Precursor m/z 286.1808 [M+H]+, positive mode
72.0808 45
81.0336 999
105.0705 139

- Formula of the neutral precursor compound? C18H23NO2
- Which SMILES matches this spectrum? CC(CC(=O)N(Cc1ccco1)C(C)C)c1ccccc1
- Instrument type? Bruker timsTOF Pro 2
- Collision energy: 40 eV
- CCS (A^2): 165.9
